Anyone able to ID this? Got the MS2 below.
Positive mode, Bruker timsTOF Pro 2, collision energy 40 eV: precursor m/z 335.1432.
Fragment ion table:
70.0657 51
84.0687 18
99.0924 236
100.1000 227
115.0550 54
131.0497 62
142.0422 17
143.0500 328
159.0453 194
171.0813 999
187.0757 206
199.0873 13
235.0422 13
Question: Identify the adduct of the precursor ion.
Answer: [M+H]+
Question: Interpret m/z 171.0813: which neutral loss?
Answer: C5H12N2O2S
Question: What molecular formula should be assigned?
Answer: C17H22N2O3S
Question: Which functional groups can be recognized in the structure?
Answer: tertiary amine, sulfonamide, benzene ring, piperazine
Question: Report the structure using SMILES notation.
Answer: CCOc1ccc2cc(S(=O)(=O)N3CCN(C)CC3)ccc2c1
